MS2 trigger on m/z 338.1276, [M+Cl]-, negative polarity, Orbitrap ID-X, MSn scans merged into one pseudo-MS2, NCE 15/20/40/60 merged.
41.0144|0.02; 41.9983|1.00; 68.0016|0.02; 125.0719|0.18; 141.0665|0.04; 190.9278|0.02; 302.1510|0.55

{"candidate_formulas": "C16H21N3O3 (-0.3 ppm), C11H22ClN7O (+2.5 ppm), C11H24F3N3OS (-3.4 ppm), C11H21F4N3O2 (+4.0 ppm); 12 CHNOPSFCl formulas within 5 ppm", "formula": "C16H21N3O3", "neutral_losses": "ClH (hydrogen chloride) to 302.1510", "smiles": "CCCCC(=O)Nc1nonc1-c1ccc(OCC)c(C)c1"}
